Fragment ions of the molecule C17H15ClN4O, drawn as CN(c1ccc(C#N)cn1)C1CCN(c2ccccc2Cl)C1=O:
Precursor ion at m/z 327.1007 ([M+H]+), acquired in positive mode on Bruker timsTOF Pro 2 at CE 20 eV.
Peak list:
strong (>30%): 160.0874 327.1013 200.0825 140.0265
medium (5-30%): 172.0874 166.0422
CCS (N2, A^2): 176.2
